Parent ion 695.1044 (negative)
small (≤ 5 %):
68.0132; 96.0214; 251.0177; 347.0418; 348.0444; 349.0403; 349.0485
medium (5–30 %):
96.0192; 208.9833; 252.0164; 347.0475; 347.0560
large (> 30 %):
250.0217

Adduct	[2M-H]-
Formula	C14H13ClN6OS
Groups	thioether; benzene ring; aryl chloride
Smiles	C=CCn1c(SCc2nc(=O)[nH][nH]2)nnc1-c1cccc(Cl)c1
Instrument	Bruker timsTOF Pro 2
Collision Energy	40 eV
Ccs	243.4
